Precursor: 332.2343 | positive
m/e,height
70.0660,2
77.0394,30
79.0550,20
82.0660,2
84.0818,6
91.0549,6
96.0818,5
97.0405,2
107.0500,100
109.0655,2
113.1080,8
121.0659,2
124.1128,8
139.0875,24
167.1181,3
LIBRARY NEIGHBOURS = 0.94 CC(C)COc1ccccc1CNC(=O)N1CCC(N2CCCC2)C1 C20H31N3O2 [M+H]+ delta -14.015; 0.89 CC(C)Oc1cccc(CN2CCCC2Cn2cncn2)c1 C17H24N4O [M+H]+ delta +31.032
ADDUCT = [M+H]+
NEUTRAL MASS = 331.2260
FORMULA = C19H29N3O2
SMILES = CC(C)Oc1ccccc1CNC(=O)N1CCC(N2CCCC2)C1
INSTRUMENT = Bruker timsTOF Pro 2
COLLISION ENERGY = 60 eV
CCS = 176.3
